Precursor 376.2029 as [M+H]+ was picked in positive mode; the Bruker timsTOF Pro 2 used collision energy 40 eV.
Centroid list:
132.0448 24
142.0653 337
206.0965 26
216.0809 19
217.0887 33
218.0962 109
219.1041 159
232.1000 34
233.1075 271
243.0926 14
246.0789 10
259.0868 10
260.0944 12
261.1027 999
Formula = C23H25N3O2
Groups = amide; alcohol; aniline nitrogen; benzene ring; pyridine; piperidine
Smiles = O=C(c1cccc(NCc2cnc3ccccc3c2)c1)N1CCCC(CO)C1
